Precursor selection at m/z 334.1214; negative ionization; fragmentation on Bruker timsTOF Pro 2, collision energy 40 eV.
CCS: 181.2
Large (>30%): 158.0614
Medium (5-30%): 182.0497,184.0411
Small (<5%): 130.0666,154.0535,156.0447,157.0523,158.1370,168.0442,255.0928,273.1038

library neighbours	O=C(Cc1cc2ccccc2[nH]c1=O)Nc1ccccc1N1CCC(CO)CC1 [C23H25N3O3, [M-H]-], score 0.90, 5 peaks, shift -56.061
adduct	[M-H]-
formula	C19H17N3O3
name	2-[2-(2-oxo-1,2-dihydroquinolin-3-yl)acetamido]-2-phenylacetamide
smiles	c1cccc2[nH]c(=O)c(CC(=O)NC(C(N)=O)c3ccccc3)cc12
